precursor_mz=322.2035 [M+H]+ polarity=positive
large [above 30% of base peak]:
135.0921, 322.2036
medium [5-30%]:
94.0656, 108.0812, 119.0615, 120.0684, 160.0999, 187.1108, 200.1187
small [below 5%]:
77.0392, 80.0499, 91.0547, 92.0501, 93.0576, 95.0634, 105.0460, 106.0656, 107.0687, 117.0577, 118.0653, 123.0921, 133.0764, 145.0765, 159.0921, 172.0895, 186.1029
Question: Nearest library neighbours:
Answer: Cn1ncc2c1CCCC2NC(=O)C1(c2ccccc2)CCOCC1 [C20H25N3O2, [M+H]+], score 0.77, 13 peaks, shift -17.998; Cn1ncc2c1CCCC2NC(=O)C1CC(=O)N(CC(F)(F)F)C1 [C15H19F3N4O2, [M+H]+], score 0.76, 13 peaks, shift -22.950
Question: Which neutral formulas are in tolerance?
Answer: C19H23N5 (+2.7 ppm), C11H24F5N5 (+3.2 ppm), C15H31NO4S (-3.6 ppm), C16H27N5S (-7.8 ppm), C13H28ClN5O2 (+9.6 ppm); 16 CHNOPSFCl formulas within 10 ppm
Question: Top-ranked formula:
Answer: C19H23N5
Question: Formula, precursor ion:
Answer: C19H24N5+
Question: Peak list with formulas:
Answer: 200.1187 C12H14N3+; 187.1108 C11H13N3+; 135.0921 C8H11N2+; 120.0684 C7H8N2+; 119.0615 C7H7N2+; 108.0812 C7H10N+; 94.0656 C6H8N+; 93.0576 C6H7N+
Question: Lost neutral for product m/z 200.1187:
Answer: C7H10N2
Question: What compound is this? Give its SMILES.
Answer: Cc1nc(-c2cccc(NCc3cn(C)nc3C3CC3)c2)[nH]c1C
Question: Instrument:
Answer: Bruker timsTOF Pro 2
Question: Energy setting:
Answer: stepped 20/40/60 eV
Question: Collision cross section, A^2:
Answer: 176.9
